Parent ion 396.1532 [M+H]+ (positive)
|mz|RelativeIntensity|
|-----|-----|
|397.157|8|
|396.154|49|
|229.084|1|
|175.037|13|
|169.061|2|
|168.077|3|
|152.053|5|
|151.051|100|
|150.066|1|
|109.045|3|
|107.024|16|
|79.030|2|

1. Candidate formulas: C19H20F3N3O3 (+0.6 ppm), C12H28F2N3O5PS (+1.0 ppm), C12H27ClFN3O8 (-2.9 ppm), C17H22FN5O3S (+8.1 ppm), C9H24F3N9OS2 (-9.6 ppm); 126 CHNOPSFCl formulas within 10 ppm
2. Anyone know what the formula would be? C19H20F3N3O3
3. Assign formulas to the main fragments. 175.037 C8H6F3O+; 107.024 C5H3N2O+
4. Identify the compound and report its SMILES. O=C(NCC1(c2cccc(OC(F)(F)F)c2)CCC1)c1cn2c(n1)COCC2
5. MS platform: Bruker timsTOF Pro 2
6. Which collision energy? stepped 20/40/60 eV
7. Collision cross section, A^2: 187.2
